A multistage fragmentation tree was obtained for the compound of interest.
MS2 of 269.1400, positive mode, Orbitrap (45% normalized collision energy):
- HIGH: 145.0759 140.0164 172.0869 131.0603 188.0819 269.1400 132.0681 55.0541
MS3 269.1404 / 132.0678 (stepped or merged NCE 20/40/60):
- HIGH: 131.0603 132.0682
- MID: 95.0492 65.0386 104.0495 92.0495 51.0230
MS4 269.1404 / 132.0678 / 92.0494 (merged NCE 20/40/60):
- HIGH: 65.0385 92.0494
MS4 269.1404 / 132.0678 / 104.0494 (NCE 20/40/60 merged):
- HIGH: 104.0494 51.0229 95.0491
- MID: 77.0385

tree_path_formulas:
C15H17N4O+, minus C7H9N2O gives C8H8N2+, minus C2H2N gives C6H6N+
C15H17N4O+, minus C7H9N2O gives C8H8N2+, minus CH2N gives C7H6N+
1. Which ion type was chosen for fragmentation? [M+H]+
2. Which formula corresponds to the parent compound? C15H16N4O
3. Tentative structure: Cc1nc2ccccc2n1Cc1noc(C2(C)CC2)n1
